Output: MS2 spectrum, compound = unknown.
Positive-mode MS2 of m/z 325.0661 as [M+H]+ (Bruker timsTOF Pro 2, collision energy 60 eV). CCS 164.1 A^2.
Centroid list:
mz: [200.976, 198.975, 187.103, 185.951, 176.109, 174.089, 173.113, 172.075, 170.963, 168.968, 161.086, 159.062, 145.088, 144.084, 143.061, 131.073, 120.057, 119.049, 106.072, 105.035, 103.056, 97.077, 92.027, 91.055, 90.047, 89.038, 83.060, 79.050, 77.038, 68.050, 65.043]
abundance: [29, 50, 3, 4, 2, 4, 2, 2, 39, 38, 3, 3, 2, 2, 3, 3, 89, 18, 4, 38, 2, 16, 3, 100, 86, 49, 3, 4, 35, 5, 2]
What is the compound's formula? C13H17BrN4O
Putative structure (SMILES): COc1ccc(Br)c(CN(C)Cc2cn(C)nn2)c1
What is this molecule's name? [(2-bromo-5-methoxyphenyl)methyl](methyl)[(1-methyl-1H-1,2,3-triazol-4-yl)methyl]amine
